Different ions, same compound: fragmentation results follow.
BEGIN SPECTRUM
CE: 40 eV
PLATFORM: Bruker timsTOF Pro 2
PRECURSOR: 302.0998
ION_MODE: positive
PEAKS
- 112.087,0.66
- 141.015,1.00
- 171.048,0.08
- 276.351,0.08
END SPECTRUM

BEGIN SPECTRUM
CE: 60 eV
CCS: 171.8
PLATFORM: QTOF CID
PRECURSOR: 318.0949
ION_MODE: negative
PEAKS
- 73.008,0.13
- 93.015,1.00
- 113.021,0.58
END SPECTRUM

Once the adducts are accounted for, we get 319.1031 from 302.0998 as [M+H-H2O]+; 319.1022 from 318.0949 as [M-H]-.
Q: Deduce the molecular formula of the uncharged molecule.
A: C17H15F2NO3
Q: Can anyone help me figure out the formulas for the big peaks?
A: from the [M-H]- precursor, 113.021 C6H3F2-, 93.015 C6H2F-, 73.008 C6H-
Q: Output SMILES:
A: c1c(F)cc(F)cc1C(=O)NCC(C)(C(=O)O)c1ccccc1
